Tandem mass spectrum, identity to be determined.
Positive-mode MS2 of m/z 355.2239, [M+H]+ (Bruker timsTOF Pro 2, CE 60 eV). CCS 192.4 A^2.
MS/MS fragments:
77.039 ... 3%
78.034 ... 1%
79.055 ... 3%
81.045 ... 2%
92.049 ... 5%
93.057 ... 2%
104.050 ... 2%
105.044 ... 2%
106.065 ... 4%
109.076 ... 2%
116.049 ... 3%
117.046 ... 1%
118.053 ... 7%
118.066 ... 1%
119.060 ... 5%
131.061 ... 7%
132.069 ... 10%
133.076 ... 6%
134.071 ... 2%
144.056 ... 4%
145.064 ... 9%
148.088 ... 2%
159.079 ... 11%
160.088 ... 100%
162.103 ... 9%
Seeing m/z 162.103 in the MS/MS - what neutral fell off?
C10H15N3O
Provide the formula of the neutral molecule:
C19H26N6O
Note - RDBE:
10
Structural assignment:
CCn1cc(C2OCCCC2NCc2cnc3c(c2)c(C)nn3C)cn1
